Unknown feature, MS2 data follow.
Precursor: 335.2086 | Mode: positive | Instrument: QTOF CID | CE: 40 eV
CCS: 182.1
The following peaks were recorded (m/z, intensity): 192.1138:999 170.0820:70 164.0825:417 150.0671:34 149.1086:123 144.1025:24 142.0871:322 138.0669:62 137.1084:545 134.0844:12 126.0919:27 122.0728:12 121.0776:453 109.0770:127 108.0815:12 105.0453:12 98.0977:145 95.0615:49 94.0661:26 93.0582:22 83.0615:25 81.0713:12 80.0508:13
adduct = [M+H]+
neutral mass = 334.2005
precursor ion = C17H27N4O3+
fragments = 192.1138 C10H14N3O+, 164.0825 C8H10N3O+, 142.0871 C7H12NO2+, 137.1084 C8H13N2+, 121.0776 C7H9N2+
formula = C17H26N4O3
groups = carboxylic acid, urea, piperidine, pyrazole
smiles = C1CCC1c1cnn(C)c1CNC(=O)N1CC(C)CC(C(=O)O)C1
